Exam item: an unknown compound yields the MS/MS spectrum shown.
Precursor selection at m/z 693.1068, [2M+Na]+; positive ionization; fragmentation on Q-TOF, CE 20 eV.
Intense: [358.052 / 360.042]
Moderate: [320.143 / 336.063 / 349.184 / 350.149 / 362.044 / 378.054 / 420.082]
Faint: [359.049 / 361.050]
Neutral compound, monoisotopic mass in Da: 335.0594
What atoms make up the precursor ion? C26H36Cl2N2NaO10S2+
Which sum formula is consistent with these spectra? C13H18ClNO5S
Double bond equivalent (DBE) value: 5
Predicted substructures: carboxylic acid; methoxy; sulfonamide; benzene ring; aryl chloride
Give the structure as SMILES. CCN(C(C)CC(=O)O)S(=O)(=O)c1ccc(OC)c(Cl)c1
